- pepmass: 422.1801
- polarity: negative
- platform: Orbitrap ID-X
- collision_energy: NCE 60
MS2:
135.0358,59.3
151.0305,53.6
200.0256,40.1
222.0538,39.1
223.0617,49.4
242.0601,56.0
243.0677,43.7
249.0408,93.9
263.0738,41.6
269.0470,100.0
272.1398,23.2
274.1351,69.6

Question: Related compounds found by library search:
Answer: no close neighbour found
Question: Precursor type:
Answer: [M-H]-
Question: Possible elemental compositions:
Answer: C16H31FN5O3PS (+1.1 ppm), C20H24F3N5O2 (-2.0 ppm), C20H30ClN5OS (+3.3 ppm), C18H26FN7O2S (+5.0 ppm); 62 CHNOPSFCl formulas within 5 ppm
Question: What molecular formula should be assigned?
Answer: C20H24F3N5O2
Question: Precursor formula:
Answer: C20H23F3N5O2-
Question: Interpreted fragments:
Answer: 272.1398 C15H18N3O2-, 135.0358 C7H4FN2-
Question: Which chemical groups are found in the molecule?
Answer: amide; tertiary amine; benzene ring; piperidine; pyrazole; aryl fluoride
Question: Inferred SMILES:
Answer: c1c(NC(=O)CN2CCCCC2C)ccc(F)c1NC(=O)c1cnn(C)c1C(F)F
